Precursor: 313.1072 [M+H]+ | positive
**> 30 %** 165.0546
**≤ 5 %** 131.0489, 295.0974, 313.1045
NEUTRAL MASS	312.0998
FORMULA	C18H16O5
PRECURSOR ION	C18H17O5+
FRAGMENTS	295.0974 C18H15O4+; 165.0546 C9H9O3+
NEUTRAL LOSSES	H2O (water) to 295.0974
GROUPS	lactone; ketone; methoxy; benzene ring
SMILES	COc1ccc(C(=O)CC2OC(=O)c3ccccc32)cc1OC
INSTRUMENT	Orbitrap ID-X
COLLISION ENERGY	NCE 15
